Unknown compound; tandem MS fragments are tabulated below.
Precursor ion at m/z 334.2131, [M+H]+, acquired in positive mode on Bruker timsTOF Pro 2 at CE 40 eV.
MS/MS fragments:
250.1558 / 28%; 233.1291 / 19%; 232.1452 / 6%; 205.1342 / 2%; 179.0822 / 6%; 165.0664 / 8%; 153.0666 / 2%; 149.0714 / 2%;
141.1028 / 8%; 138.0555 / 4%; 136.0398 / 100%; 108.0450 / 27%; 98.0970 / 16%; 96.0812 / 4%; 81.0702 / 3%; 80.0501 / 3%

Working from [M+H]+: M = 334.2131 - 1.0073 = 333.2058 Da.
Entry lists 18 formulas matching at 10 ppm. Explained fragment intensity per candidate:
C18H27N3O3 +1.7 ppm, 100%
C12H28N7O2P +4.8 ppm, 51%
C11H24FN9O2 +6.4 ppm, 51%
Final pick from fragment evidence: C18H27N3O3, at +1.7 ppm, RDBE 7.
Formulas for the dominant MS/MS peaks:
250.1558 C13H20N3O2+, loss of C5H8O
233.1291 C13H17N2O2+, loss of C5H11NO
165.0664 C8H9N2O2+, loss of C10H19NO
141.1028 C7H13N2O+, loss of C11H15NO2
136.0398 C7H6NO2+, loss of C11H22N2O
108.0450 C6H6NO+, loss of C12H22N2O2
98.0970 C6H12N+, loss of C12H16N2O3
Interpreted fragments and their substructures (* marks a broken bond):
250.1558 *NCC1CCCN(C(=O)c2ncoc2C2CC2)C1
233.1291 *CC1CCCN(C(=O)c2ncoc2C2CC2)C1
136.0398 *C(=O)c1ncoc1C1CC1
108.0450 *c1ncoc1C1CC1
Record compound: N-{[1-(5-cyclopropyl-1,3-oxazole-4-carbonyl)piperidin-3-yl]methyl}-2,2-dimethylpropanamide [C18H27N3O3] CC(C)(C)C(=O)NCC1CCCN(C(=O)c2ncoc2C2CC2)C1
